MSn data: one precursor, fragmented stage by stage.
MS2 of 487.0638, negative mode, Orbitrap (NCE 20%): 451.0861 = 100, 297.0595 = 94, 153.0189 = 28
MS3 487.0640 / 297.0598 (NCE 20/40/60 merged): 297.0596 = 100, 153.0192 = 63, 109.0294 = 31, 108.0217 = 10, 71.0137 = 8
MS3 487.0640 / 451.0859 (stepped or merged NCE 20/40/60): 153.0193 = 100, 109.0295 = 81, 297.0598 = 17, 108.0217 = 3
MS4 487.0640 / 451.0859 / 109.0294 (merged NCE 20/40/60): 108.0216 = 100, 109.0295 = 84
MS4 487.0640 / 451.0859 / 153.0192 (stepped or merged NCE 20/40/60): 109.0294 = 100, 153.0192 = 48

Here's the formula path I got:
C20H20ClO12-, minus C7H7ClO4 gives C13H13O8-
C20H20ClO12-, minus ClH gives C20H19O12-, minus C14H14O10 gives C6H5O2-
C20H20ClO12-, minus ClH gives C20H19O12-, minus C13H14O8 gives C7H5O4-
How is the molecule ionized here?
[M+Cl]-
What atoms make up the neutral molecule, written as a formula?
C20H20O12
Molecule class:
Benzene and substituted derivatives / Benzoic acids and derivatives
Title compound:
[(2R,3S,4S,5R,6S)-6-(3,4-dihydroxybenzoyl)oxy-3,4,5-trihydroxyoxan-2-yl]methyl 3,4-dihydroxybenzoate
Please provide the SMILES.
C(=O)(OC1OC(COC(=O)c2ccc(O)c(O)c2)C(O)C(O)C1O)c1ccc(O)c(O)c1
